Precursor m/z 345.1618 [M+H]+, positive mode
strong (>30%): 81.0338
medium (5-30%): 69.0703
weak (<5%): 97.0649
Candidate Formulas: C19H21FN2O3 (+2.6 ppm), C14H30ClFN2S2 (+6.5 ppm), C10H25ClN6O5 (-8.6 ppm); 63 CHNOPSFCl formulas within 10 ppm
Formula: C19H21FN2O3
Precursor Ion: C19H22FN2O3+
Fragments: 97.0649 C6H9O+; 81.0338 C5H5O+; 69.0703 C5H9+
Smiles: O=C(NCC(=O)N(Cc1ccco1)c1ccc(F)cc1)C1CCCC1
Name: 2-(cyclopentylformamido)-N-(4-fluorophenyl)-N-[(furan-2-yl)methyl]acetamide
Instrument: Bruker timsTOF Pro 2
Collision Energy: 60 eV
Ccs: 183.5
